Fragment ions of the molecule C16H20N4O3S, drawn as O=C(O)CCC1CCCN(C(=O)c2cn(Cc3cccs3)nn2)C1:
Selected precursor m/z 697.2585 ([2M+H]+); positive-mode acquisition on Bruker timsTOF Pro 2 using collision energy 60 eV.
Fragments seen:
	97.0107=1.00 = C5H5S+
	106.0666=0.06 = C7H8N+
	138.0933=0.06
Collision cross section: 242.4
